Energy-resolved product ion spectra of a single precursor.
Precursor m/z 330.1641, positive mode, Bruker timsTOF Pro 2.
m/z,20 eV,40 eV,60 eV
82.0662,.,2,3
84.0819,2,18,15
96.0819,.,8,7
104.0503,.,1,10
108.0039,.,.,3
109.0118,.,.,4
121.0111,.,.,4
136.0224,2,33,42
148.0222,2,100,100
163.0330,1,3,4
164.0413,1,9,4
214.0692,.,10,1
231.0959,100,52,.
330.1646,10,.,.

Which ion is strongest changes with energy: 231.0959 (C13H15N2S+) at the low end, 148.0222 (C8H6NS+) at the high end.
Question: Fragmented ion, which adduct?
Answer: [M+H]+
Question: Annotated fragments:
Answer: 231.0959 C13H15N2S+; 214.0692 C13H12NS+; 148.0222 C8H6NS+; 136.0224 C7H6NS+; 84.0819 C5H10N+
Question: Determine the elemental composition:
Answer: C18H23N3OS
Question: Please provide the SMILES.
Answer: O=C(NCC1CC1)C1(NCc2nc3ccccc3s2)CCCC1
